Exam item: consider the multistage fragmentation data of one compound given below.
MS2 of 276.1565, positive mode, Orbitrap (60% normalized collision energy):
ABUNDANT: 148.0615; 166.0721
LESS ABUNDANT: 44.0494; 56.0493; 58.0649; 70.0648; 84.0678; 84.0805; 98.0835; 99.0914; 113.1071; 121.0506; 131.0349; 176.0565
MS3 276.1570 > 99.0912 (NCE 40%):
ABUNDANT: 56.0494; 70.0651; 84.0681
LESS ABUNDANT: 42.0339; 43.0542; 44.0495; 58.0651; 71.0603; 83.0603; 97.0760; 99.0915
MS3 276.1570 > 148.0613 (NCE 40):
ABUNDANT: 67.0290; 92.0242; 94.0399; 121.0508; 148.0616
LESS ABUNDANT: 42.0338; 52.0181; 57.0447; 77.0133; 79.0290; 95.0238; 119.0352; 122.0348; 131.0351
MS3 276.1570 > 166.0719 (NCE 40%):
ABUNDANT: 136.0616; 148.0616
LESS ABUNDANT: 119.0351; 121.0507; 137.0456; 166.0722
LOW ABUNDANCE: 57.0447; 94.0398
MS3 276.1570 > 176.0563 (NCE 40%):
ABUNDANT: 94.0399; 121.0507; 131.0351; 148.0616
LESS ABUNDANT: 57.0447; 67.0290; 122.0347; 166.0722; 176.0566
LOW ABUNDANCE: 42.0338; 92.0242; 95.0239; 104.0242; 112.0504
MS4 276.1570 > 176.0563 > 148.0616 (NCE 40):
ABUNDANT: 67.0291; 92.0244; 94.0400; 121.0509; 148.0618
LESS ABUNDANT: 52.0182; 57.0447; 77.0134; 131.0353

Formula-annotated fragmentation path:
C12H18N7O+ -(C7H7N5O)-> C5H11N2+
C12H18N7O+ -(C6H12N2O)-> C6H6N5+
C12H18N7O+ -(C5H12N2)-> C7H6N5O+ -(CO)-> C6H6N5+
1. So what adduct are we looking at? [M+H]+
2. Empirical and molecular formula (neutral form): C12H17N7O
3. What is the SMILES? CC1CNCCN1C(=O)Cn1cnc2c(N)ncnc21
